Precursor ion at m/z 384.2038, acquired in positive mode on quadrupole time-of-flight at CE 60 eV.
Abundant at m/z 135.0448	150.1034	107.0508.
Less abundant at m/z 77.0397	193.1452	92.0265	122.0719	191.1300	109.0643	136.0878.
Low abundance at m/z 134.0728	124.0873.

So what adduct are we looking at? [M+H]+. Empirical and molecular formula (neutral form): C20H25N5O3. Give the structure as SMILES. COc1cccc(C(=O)NCC(=O)N2CCN(c3cc(C4CC4)n[nH]3)CC2)c1.
